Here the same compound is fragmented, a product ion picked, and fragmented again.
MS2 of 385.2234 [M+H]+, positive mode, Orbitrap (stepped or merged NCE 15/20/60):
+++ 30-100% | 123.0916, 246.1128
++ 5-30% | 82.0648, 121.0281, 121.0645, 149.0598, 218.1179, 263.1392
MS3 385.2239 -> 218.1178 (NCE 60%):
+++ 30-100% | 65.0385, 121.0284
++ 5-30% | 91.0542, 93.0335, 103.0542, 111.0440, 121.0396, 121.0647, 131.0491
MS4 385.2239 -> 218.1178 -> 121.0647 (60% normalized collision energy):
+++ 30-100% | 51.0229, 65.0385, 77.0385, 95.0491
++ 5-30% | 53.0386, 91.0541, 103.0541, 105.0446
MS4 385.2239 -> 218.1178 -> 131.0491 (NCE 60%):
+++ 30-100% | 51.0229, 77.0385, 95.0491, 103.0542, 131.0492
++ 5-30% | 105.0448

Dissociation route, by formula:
C21H29N4O3+ -(C8H13N3O)-> C13H16NO2+ -(C5H7NO)-> C8H9O+
C21H29N4O3+ -(C8H13N3O)-> C13H16NO2+ -(C4H9NO)-> C9H7O+
1. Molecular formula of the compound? C21H28N4O3
2. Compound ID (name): N-[1-(1,3-dimethyl-1H-pyrazol-4-yl)ethyl]-1-(2-ethoxybenzoyl)pyrrolidine-2-carboxamide
3. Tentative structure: CCOc1ccccc1C(=O)N1CCCC1C(=O)NC(C)c1cn(C)nc1C
